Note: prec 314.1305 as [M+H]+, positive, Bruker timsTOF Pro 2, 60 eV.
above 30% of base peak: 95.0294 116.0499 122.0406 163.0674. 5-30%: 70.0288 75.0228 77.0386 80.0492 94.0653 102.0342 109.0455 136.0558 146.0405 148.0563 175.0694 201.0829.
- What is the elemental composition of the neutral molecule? C17H16FN3O2
- Proposed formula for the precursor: C17H17FN3O2+
- What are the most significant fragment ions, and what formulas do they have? 163.0674 C9H8FN2+, 116.0499 C8H6N+, 95.0294 C6H4F+
- Proposed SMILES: C#CCNC(=O)C1CCOC1c1cnn(-c2ccccc2F)c1
